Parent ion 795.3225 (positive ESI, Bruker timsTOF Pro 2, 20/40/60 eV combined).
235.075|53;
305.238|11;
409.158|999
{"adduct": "[2M+Na]+", "formula": "C21H26N2O3S", "smiles": "CC(C)(CC(=O)N(Cc1cccnc1)C1CCS(=O)(=O)C1)c1ccccc1"}
